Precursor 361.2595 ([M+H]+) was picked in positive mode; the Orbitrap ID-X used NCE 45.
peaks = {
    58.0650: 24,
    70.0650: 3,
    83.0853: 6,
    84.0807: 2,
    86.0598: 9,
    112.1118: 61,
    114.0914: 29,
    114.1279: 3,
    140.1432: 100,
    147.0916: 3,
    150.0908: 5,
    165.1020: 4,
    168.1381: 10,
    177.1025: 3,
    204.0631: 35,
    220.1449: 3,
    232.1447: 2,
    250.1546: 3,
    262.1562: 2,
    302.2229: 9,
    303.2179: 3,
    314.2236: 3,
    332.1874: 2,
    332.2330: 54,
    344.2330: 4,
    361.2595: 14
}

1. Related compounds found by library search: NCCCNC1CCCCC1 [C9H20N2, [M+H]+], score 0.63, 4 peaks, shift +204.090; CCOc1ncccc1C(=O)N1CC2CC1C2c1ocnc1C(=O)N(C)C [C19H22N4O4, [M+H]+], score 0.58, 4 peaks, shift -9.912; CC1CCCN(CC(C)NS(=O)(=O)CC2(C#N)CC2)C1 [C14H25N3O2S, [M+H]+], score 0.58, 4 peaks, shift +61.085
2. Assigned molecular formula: C20H32N4O2
3. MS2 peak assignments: 332.2330 C19H30N3O2+, 140.1432 C9H18N+, 112.1118 C7H14N+
4. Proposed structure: c12ncn(C(C)C(=O)N(C)C3CCCCC3)c1CCNC21CCOCC1
